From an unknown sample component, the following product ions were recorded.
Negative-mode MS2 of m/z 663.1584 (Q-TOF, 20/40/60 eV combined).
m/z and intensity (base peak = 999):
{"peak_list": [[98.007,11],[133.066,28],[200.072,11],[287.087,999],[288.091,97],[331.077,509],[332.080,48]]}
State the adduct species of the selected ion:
[2M-H]-
Monoisotopic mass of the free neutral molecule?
332.0831
Ion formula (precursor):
C32H31N4O8S2-
Molecular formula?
C16H16N2O4S
Unsaturation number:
10
Moieties:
carboxylic acid; amide; benzene ring; thiazole
SMILES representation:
O=C(O)Cc1csc(CNC(=O)Cc2ccc3c(c2)CCO3)n1
